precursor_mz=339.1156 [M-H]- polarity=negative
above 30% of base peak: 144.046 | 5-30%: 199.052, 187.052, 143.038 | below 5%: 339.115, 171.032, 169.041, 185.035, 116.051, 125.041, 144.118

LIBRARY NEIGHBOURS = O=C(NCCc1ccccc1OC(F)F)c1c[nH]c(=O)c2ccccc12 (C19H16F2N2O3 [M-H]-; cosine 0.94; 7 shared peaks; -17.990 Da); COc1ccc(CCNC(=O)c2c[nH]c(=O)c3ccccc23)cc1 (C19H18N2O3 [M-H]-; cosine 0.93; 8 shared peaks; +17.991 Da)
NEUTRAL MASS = 340.1223
CANDIDATE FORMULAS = C20H21O3P (+0.1 ppm), C19H17FN2O3 (+1.6 ppm), C15H21F4O2P (+4.0 ppm), C12H22FN2O6P (+8.6 ppm); 70 CHNOPSFCl formulas within 10 ppm
FORMULA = C19H17FN2O3
FRAGMENTS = 144.046 C9H6NO-, 143.038 C9H5NO-
NAME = N-[2-(4-fluoro-3-methoxyphenyl)ethyl]-1-oxo-1,2-dihydroisoquinoline-4-carboxamide
SMILES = COc1cc(CCNC(=O)c2c[nH]c(=O)c3ccccc23)ccc1F
INSTRUMENT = Bruker timsTOF Pro 2
COLLISION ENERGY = 40 eV
CCS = 177.8
